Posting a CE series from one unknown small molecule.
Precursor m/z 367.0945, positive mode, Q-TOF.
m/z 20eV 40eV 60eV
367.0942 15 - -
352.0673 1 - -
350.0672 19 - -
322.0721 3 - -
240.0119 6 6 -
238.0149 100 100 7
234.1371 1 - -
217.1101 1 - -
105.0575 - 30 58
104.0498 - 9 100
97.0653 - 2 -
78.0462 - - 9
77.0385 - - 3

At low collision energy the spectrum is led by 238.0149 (C8H7F3NO2S+); at high energy, 104.0498 (C7H6N+) takes over.
- Which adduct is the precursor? [M+H]+
- Assign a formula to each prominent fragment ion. 350.0672 C14H15F3NO4S+, 238.0149 C8H7F3NO2S+, 105.0575 C7H7N+, 104.0498 C7H6N+
- Elemental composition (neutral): C14H17F3N2O4S
- Structure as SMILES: NC(=O)C1(CNc2ccccc2S(=O)(=O)C(F)(F)F)CCOCC1
